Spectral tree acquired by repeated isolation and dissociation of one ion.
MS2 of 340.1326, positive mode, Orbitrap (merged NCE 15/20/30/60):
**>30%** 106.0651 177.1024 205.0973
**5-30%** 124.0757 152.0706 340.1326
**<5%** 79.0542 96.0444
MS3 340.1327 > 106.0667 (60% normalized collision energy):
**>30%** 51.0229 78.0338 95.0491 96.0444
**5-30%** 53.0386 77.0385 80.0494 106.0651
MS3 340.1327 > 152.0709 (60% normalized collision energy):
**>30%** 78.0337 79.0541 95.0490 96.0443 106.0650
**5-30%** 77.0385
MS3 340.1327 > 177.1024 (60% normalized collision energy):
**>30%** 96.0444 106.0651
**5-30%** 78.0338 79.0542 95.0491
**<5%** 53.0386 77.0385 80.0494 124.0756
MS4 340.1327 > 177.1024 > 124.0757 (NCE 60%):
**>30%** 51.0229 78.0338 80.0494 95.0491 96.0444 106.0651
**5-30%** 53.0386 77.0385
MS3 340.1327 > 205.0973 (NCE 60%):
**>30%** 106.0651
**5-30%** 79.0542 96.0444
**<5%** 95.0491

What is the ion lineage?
C15H22N3O4S+ -(C7H12N2O2S)-> C8H10NO2+
C15H22N3O4S+ -(C5H9NO3S)-> C10H13N2O+ -(C3H3N)-> C7H10NO+
C15H22N3O4S+ -(C4H9NO2S)-> C11H13N2O2+
Q: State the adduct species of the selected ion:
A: [M+H]+
Q: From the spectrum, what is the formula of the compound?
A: C15H21N3O4S
Q: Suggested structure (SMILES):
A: CCc1cccnc1C(=O)NC(C)C(=O)N1CCS(=O)(=O)CC1
